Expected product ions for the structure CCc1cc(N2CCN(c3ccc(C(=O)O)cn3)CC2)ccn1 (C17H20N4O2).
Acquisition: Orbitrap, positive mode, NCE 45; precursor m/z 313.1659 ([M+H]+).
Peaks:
(121.0885, 86)
(134.0837, 22)
(140.0342, 33)
(149.1073, 224)
(163.0866, 47)
(191.0814, 1000)
(313.1662, 37)
